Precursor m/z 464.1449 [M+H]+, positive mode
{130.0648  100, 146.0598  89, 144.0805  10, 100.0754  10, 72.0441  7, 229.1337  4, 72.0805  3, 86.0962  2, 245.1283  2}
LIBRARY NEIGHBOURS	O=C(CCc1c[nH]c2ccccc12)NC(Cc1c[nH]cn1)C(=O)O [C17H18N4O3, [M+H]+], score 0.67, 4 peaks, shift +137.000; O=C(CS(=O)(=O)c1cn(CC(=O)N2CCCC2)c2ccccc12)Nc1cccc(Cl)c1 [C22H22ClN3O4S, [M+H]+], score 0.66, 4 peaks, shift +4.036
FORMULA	C22H23F2N3O4S
RDBE	12
GROUPS	amide, sulfone, benzene ring, indole, aryl fluoride
SMILES	CCN(CC)C(=O)Cn1cc(S(=O)(=O)CC(=O)Nc2ccc(F)cc2F)c2ccccc21
INSTRUMENT	Orbitrap ID-X
COLLISION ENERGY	NCE 60
